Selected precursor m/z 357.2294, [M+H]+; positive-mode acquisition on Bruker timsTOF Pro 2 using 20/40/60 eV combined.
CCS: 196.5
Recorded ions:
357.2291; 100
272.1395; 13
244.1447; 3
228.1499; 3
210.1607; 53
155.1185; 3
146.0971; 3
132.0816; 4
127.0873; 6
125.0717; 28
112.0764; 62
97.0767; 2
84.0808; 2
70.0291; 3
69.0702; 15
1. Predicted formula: C20H28N4O2
2. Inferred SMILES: O=C(N1CCCCC1)N1CCN(CC(=O)N2CCc3ccccc32)CC1
